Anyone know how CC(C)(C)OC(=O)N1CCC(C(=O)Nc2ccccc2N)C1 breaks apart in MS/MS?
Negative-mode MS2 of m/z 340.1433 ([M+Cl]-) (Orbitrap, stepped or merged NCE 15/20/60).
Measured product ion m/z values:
41.9980(0.236) / 107.0607(0.318) / 204.1127(0.228) / 304.1655(1.000) / 340.1419(0.920)
